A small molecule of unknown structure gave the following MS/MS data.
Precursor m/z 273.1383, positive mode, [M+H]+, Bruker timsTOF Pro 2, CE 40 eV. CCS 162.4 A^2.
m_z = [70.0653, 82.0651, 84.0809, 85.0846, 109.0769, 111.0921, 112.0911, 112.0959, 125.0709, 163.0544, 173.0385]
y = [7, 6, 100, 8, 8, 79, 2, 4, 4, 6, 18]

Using [M+H]+, the arithmetic 273.1383 - 1.0073 gives 272.1310 Da for M.
formula_candidates=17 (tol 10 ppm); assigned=C11H20N4O2S; error=+1.2 ppm; rdbe=4
The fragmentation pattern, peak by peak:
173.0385 C6H9N2O2S+, loss of C5H12N2
163.0544 C5H11N2O2S+, loss of C6H10N2
111.0921 C6H11N2+, loss of C5H10N2O2S
109.0769 C6H9N2+, loss of C5H12N2O2S
84.0809 C5H10N+, loss of C6H11N3O2S; tetrahydropyridinium (piperidine type)
82.0651 C5H8N+, loss of C6H13N3O2S
70.0653 C4H8N+, loss of C7H13N3O2S
Parts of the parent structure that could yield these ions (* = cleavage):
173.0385 *S(=O)(=O)c1c(C)nn(C)c1C
163.0544 *S(=O)(=O)NC1CCCNC1
111.0921 *c1c(C)nn(C)c1C
109.0769 *c1c(C)nn(C)c1C
Solution: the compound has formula C11H20N4O2S and SMILES Cc1nn(C)c(C)c1S(=O)(=O)NC1CCCNC1.
